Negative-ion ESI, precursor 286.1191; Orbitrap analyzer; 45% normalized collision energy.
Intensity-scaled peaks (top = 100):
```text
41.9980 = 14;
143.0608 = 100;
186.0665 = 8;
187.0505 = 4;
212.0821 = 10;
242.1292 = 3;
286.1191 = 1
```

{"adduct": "[M-H]-", "candidate_formulas": "C12H21ClF3NO (0.0 ppm), C10H18ClN7O (+0.8 ppm), C9H18N7O2P (+1.5 ppm), C15H17N3O3 (-2.1 ppm); 13 CHNOPSFCl formulas within 5 ppm", "formula": "C15H17N3O3", "smiles": "O=C(O)CCCCNC(=O)c1ccc(-c2ccn[nH]2)cc1"}
